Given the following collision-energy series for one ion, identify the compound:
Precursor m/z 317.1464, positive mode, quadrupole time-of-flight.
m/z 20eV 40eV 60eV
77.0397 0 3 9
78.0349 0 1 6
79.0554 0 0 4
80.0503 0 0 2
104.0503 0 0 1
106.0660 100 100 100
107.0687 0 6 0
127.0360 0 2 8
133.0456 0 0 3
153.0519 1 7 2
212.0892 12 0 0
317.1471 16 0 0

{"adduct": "[M+H]+", "fragments": "212.0892 C11H12F2NO+", "formula": "C18H18F2N2O", "smiles": "O=C(NCCc1ccncc1)C1(c2c(F)cccc2F)CCC1", "name": "1-(2,6-difluorophenyl)-N-[2-(pyridin-4-yl)ethyl]cyclobutane-1-carboxamide"}
